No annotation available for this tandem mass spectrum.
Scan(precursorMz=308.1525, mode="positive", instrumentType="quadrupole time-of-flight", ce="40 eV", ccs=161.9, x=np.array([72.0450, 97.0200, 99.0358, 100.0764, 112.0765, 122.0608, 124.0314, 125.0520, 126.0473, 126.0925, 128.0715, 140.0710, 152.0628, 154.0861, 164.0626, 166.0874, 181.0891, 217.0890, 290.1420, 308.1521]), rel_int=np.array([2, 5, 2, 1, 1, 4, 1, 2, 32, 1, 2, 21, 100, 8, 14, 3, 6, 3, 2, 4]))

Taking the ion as [M+H]+, the neutral mass is 308.1525 - 1.0073 = 307.1452 Da.
formula_candidates=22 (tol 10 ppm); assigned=C14H18FN5O2; error=+2.5 ppm; rdbe=8
Can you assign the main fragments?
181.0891 C8H10FN4+, loss of C6H9NO2
164.0626 C8H7FN3+, loss of C6H12N2O2
154.0861 C8H12NO2+, loss of C6H7FN4
152.0628 C7H7FN3+, loss of C7H12N2O2
140.0710 C7H10NO2+, loss of C7H9FN4
126.0473 C5H5FN3+, loss of C9H14N2O2
97.0200 C4H2FN2+, loss of C10H17N3O2
Bond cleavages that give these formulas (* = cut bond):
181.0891 *CN(*)C1CN(c2ncc(F)cn2)C1
152.0628 *C1CN(c2ncc(F)cn2)C1
140.0710 *CC(CC(*)=O)C(=O)N(C)C
97.0200 *c1ncc(F)cn1
Our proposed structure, N1(C2CN(c3ncc(F)cn3)C2)CC(C(=O)N(C)C)CC1=O, matches the formula C14H18FN5O2.
Note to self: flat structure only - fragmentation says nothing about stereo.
